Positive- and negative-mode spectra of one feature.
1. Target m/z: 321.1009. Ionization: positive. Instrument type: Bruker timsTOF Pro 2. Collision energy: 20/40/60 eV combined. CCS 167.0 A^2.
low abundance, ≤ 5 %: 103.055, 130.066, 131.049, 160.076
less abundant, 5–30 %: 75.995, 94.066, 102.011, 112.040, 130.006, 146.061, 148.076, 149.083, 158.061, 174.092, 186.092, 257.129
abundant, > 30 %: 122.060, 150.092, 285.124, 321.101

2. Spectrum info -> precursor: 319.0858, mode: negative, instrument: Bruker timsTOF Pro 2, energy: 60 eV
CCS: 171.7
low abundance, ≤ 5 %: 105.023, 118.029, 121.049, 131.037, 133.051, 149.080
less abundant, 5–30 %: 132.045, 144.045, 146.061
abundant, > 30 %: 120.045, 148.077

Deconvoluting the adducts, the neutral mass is 320.0936 from 321.1009 as [M+H]+, 320.0931 from 319.0858 as [M-H]-.
1. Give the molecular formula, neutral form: C16H17ClN2O3
2. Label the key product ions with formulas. from the [M-H]- precursor, 148.077 C9H10NO-, 146.061 C9H8NO-, 144.045 C9H6NO-, 132.045 C8H6NO-, 120.045 C7H6NO-
3. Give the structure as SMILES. N1(C(=O)CCc2c(C)noc2Cl)CCCc2cccc(O)c21
4. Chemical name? 3-(5-chloro-3-methyl-1,2-oxazol-4-yl)-1-(8-hydroxy-1,2,3,4-tetrahydroquinolin-1-yl)propan-1-one
